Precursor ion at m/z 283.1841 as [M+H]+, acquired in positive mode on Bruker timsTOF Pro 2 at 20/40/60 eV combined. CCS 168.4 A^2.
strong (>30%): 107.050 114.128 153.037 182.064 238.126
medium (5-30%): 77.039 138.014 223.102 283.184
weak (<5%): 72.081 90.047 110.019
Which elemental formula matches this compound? C15H26N2OS. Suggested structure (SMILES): CN(C)C(CNCc1ccc(S(C)=O)cc1)C(C)C.
